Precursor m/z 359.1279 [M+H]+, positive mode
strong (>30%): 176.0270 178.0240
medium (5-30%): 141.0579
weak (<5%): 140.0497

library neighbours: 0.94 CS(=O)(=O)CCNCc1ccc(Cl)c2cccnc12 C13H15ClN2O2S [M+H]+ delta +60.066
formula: C18H19ClN4O2
precursor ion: C18H20ClN4O2+
fragments: 176.0270 C10H7ClN+; 141.0579 C10H7N+
smiles: CCN1C(=O)C2CN(Cc3c(Cl)ccc4cccnc34)CCN2C1=O
instrument: Bruker timsTOF Pro 2
collision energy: 40 eV
ccs: 182.4
